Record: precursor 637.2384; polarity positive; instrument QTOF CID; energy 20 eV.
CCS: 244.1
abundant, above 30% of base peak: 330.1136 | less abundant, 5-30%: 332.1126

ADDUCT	[2M+Na]+
FORMULA	C16H21NO3S
FRAGMENTS	330.1136 C16H21NNaO3S+
